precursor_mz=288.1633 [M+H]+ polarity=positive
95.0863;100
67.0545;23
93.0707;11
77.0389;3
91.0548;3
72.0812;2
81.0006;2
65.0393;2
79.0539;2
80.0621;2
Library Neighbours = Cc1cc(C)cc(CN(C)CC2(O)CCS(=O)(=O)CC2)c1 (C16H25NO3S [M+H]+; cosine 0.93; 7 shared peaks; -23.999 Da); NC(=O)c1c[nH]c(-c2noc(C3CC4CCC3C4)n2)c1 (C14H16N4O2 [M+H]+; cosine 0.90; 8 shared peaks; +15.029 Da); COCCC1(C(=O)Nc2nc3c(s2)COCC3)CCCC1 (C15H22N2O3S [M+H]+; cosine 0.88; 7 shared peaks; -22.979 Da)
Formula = C14H25NO3S
Smiles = CCS(=O)(=O)CC(C)N(C)C(=O)C1CC2CCC1C2
Instrument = Bruker timsTOF Pro 2
Collision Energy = 60 eV
Ccs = 162.9
